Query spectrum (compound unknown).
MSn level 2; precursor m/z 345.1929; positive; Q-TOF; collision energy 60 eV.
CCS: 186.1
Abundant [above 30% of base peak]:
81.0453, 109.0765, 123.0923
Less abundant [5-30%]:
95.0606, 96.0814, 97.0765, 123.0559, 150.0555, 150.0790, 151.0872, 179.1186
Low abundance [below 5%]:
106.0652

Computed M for [M+H]+: 345.1929 - 1.0073 = 344.1856
Exam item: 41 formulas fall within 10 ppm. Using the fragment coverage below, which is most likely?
C11H24N10OS +0.3 ppm, 100%
C15H25FN4O4 -1.0 ppm, 100%
C18H24N4O3 +2.3 ppm, 100%
C16H29N2O4P -2.5 ppm, 100%
C13H25ClN8O +4.8 ppm, 100%
Tie-break: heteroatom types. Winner C18H24N4O3 (+2.3 ppm, RDBE 9); runner-up C11H24N10OS needs more element kinds.
Annotated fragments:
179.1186 C10H15N2O+, loss of C8H10N2O2
151.0872 C8H11N2O+, loss of C10H14N2O2
123.0923 C7H11N2+, loss of C11H14N2O3
109.0765 C6H9N2+, loss of C12H16N2O3
81.0453 C4H5N2+, loss of C14H20N2O3
Q: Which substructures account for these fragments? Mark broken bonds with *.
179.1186 *C1CCCOC1c1cnn(CC)c1
109.0765 *C(*)c1cnn(CC)c1
81.0453 *Cn1cc(*)cn1
Identified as rac-N-[(2R,3S)-2-(1-ethyl-1H-pyrazol-4-yl)oxan-3-yl]-4,5,6,7-tetrahydro-1,2-benzoxazole-3-carboxamide (C18H24N4O3); SMILES: CCn1cc(C2OCCCC2NC(=O)c2noc3c2CCCC3)cn1
